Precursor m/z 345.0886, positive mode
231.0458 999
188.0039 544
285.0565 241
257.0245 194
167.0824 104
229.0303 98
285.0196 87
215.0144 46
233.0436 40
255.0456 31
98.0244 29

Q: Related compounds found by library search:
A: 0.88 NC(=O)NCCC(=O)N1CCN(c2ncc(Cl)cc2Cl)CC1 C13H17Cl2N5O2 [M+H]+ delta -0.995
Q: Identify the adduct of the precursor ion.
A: [M+H]+
Q: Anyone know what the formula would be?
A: C14H18Cl2N4O2
Q: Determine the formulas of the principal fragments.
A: 285.0565 C13H15Cl2N2O+; 231.0458 C10H13Cl2N2+; 188.0039 C8H8Cl2N+
Q: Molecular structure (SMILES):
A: NC(=O)NCCC(=O)N1CCN(c2c(Cl)cccc2Cl)CC1
Q: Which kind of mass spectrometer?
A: Bruker timsTOF Pro 2
Q: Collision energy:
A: 40 eV
Q: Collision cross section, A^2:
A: 179.6
